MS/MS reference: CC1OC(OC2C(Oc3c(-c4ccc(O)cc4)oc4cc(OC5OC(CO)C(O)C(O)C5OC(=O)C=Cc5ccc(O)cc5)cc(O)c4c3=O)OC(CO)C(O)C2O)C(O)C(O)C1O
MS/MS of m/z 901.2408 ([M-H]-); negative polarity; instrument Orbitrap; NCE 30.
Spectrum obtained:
[284.031, 100]  [285.039, 34]  [593.150, 26]  [178.998, 6]  [283.024, 5]  [429.081, 4]
